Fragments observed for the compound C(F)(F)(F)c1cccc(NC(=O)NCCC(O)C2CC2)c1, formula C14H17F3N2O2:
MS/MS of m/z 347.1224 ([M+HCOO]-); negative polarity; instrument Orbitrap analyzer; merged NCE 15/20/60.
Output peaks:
+++ [30-100%] at m/z 301.117,160.037.
++ [5-30%] at m/z 140.071,44.998.
+ [0-5%] at m/z 44.014,41.998.
